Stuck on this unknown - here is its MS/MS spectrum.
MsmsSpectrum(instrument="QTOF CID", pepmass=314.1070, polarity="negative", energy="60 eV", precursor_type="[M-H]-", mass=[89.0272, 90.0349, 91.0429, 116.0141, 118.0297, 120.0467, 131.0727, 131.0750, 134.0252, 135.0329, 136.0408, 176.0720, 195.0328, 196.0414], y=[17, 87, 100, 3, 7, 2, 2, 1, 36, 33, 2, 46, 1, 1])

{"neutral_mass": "315.1140", "formula": "C14H21NO5S", "rdbe": "5", "smiles": "C(=O)(OCCC)c1ccc(NS(=O)(=O)CC(C)OC)cc1", "name": "propyl 4-(2-methoxypropanesulfonamido)benzoate"}
